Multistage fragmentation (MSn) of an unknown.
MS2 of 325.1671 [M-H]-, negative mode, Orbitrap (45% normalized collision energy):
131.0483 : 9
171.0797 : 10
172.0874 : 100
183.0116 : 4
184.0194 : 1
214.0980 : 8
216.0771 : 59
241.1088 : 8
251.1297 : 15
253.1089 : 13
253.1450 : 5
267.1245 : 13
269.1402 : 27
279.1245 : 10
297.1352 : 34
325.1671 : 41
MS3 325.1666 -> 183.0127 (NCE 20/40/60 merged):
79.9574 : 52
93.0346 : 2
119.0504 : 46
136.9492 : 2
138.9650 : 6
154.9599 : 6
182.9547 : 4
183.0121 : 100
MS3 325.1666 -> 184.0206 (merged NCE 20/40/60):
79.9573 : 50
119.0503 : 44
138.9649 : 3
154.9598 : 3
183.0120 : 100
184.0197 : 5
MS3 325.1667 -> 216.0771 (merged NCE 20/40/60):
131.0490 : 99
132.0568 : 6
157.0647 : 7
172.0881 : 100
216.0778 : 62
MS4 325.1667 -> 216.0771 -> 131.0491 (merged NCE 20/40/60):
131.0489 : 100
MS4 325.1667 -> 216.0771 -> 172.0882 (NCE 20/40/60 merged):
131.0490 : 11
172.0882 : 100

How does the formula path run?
C18H21N4O2- -(C7H11N)-> C11H10N3O2- -(C4H5O2)-> C7H5N3-
C18H21N4O2- -(C7H11N)-> C11H10N3O2- -(CO2)-> C10H10N3-
1. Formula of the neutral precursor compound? C18H22N4O2
2. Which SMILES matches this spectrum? O=C(c1ccnc2nc(CC3CC3)[nH]c12)N1CCOCC12CCC2
